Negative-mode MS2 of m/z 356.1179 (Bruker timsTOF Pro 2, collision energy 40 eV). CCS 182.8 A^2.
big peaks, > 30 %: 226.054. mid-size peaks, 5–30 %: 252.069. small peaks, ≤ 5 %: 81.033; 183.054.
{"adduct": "[M+HCOO]-", "candidate_formulas": "C15H21NO4S (+1.8 ppm), C16H17N5S (-2.5 ppm), C16H22FNS2 (+6.2 ppm), C15H18FNO5 (+9.0 ppm); 35 CHNOPSFCl formulas within 10 ppm", "formula": "C15H21NO4S", "fragments": "252.069 C12H14NO3S-, 226.054 C10H12NO3S-", "smiles": "C(C)c1ccc(C(=O)NC2CC(C)(O)C2)cc1S(C)(=O)=O"}
